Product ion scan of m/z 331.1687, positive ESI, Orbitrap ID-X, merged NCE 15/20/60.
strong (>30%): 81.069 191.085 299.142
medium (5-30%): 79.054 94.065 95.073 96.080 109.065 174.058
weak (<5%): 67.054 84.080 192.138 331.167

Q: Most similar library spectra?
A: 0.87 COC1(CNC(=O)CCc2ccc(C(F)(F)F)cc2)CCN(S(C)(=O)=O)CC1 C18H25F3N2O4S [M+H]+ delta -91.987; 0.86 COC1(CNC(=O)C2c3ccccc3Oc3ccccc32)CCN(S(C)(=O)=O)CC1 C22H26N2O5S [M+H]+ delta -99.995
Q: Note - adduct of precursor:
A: [M+H]+
Q: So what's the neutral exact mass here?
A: 330.1613
Q: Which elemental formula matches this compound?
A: C15H26N2O4S
Q: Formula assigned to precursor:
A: C15H27N2O4S+
Q: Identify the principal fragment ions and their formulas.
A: 299.142 C14H23N2O3S+; 191.085 C7H15N2O2S+; 174.058 C7H12NO2S+; 96.080 C6H10N+; 95.073 C6H9N+; 94.065 C6H8N+; 81.069 C6H9+; 79.054 C6H7+
Q: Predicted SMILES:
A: COC1(CNC(=O)C2CC=CCC2)CCN(S(C)(=O)=O)CC1
